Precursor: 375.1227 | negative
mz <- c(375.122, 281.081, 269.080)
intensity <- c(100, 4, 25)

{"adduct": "[M-H]-", "candidate_formulas": "C21H22F2O2S (-2.3 ppm), C11H21ClN10OS (-2.5 ppm), C23H20O5 (-2.9 ppm); 64 CHNOPSFCl formulas within 5 ppm", "formula": "C23H20O5", "class": "Diarylheptanoids / Linear diarylheptanoids", "smiles": "COc1cc(O)c(Cc2ccccc2O)c(O)c1C(=O)C=Cc1ccccc1", "instrument": "Orbitrap ID-X", "collision_energy": "NCE 20%"}
